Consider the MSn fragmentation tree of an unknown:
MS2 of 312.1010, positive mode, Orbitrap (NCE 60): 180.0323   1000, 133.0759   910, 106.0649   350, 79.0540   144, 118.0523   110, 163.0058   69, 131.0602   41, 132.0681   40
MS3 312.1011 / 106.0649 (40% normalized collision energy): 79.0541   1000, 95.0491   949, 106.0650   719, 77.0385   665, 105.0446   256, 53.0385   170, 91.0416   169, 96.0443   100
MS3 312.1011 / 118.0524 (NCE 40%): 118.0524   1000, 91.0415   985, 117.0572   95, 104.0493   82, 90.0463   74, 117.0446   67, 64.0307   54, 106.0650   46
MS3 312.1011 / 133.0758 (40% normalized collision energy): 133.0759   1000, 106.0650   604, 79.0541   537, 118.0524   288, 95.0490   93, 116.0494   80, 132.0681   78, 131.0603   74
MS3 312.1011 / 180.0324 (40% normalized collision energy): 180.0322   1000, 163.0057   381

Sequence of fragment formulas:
C16H15ClN5+, minus C9H7ClN4 gives C7H8N+
C16H15ClN5+, minus C9H9ClN3 gives C7H6N2+
C16H15ClN5+, minus C8H6ClN3 gives C8H9N2+
C16H15ClN5+, minus C8H8N2 gives C8H7ClN3+
1. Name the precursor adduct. [M+H]+
2. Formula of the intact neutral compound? C16H14ClN5
3. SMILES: [nH]1ncc2c1CC1CCC2N1c1ncnc2ccc(Cl)cc12
